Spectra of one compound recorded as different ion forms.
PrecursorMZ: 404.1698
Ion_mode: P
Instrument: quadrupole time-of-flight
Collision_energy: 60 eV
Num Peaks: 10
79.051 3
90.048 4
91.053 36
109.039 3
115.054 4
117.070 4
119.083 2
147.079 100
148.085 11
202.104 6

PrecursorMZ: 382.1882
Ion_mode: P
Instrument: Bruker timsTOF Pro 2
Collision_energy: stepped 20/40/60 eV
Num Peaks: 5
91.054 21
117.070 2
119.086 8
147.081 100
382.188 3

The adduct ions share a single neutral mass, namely 381.1806 from 404.1698 as [M+Na]+, 381.1809 from 382.1882 as [M+H]+.
Formula: C20H23N5O3
Fragments: from the [M+H]+ precursor, 147.081 C10H11O+, 119.086 C9H11+, 91.054 C7H7+
Name: 3-[5-(1-methyl-1H-pyrazol-4-yl)-1,2,4-oxadiazol-3-yl]-4-(4-propylbenzoyl)morpholine
Smiles: CCCc1ccc(C(=O)N2CCOCC2c2noc(-c3cnn(C)c3)n2)cc1
